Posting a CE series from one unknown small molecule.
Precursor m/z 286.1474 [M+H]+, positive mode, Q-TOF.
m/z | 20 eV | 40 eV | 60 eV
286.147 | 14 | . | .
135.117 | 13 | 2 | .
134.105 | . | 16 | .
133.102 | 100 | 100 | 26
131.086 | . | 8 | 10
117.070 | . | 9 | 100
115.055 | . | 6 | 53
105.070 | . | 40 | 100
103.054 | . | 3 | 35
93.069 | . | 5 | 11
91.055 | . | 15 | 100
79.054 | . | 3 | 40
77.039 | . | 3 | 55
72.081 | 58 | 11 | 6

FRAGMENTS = 135.117 C10H15+; 133.102 C10H13+; 117.070 C9H9+; 115.055 C9H7+; 77.039 C6H5+; 72.081 C4H10N+
FORMULA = C14H23NO3S
SMILES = c1(C)cc(C)c(C)c(S(=O)(=O)NC(CC)CO)c1C
